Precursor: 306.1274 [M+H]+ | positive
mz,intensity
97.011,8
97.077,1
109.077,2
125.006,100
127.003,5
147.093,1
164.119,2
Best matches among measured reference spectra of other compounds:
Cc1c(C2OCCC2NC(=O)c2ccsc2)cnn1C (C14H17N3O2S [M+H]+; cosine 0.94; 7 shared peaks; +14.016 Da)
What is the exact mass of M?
305.1198
Which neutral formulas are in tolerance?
C15H19N3O2S (+1.1 ppm), C23H15N (-1.1 ppm), C12H23ClF3NS (+3.1 ppm); 40 CHNOPSFCl formulas within 10 ppm
Top-ranked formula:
C15H19N3O2S
Fragment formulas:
125.006 C6H5OS+, 97.011 C5H5S+
Title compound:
N-[(2R,3S)-2-(1,5-dimethyl-1H-pyrazol-4-yl)oxolan-3-yl]-4-methylthiophene-3-carboxamide
Write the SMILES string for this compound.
Cc1cscc1C(=O)NC1CCOC1c1cnn(C)c1C
MS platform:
Bruker timsTOF Pro 2
Which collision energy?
40 eV
CCS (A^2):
174.9
